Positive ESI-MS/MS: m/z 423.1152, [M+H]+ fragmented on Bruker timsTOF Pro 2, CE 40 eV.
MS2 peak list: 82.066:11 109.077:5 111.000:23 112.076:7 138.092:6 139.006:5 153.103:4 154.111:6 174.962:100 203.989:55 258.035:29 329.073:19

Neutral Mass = 422.1067
Precursor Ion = C20H24ClN2O4S+
Fragments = 258.035 C11H13ClNO2S+; 203.989 C7H7ClNO2S+; 174.962 C6H4ClO2S+
Formula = C20H23ClN2O4S
Rdbe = 10
Groups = amide; sulfonamide; benzene ring; piperidine; aryl chloride
Smiles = O=C(NCCOc1ccccc1)C1CCN(S(=O)(=O)c2ccc(Cl)cc2)CC1
